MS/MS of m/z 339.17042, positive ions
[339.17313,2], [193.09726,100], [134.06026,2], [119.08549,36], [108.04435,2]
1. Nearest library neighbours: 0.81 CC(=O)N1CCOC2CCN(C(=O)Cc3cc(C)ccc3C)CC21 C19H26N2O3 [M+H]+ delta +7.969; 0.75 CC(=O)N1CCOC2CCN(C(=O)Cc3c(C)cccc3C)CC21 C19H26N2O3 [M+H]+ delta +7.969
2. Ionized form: [M+H]+
3. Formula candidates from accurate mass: C20H22N2O3 (+0.3 ppm), C13H22N8OS (-1.7 ppm), C12H26N4O5S (+2.2 ppm), C15H31ClN2S2 (+4.2 ppm); 22 CHNOPSFCl formulas within 5 ppm
4. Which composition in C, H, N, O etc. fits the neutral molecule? C20H22N2O3
5. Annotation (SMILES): CNC(=O)C1CN(C(=O)Cc2cc(C)ccc2C)c2ccccc2O1
6. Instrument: Orbitrap ID-X
7. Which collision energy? 20% (normalized)
